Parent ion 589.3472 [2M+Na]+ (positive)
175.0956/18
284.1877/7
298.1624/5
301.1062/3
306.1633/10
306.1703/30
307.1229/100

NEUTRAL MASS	283.1784
FORMULA	C15H25NO4
SMILES	O1CCCCC1CC(=O)N1CCCCC1CCC(=O)O
INSTRUMENT	Bruker timsTOF Pro 2
COLLISION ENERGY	40 eV
CCS	229.4
